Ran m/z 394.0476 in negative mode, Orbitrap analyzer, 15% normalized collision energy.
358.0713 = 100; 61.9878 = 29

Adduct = [M+Cl]-
Formula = C16H14ClN5O3
Fragments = 358.0713 C16H13ClN5O3-
Groups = amide; urea; benzene ring; pyridine; aryl chloride
Smiles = NC(=O)c1ccc(NC(=O)c2ccc(Cl)c(N3CCNC3=O)c2)cn1
